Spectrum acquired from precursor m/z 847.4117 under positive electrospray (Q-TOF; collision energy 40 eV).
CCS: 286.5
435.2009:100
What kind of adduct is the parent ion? [2M+Na]+. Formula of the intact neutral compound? C22H28N4O4. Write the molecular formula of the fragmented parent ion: C44H56N8NaO8+.
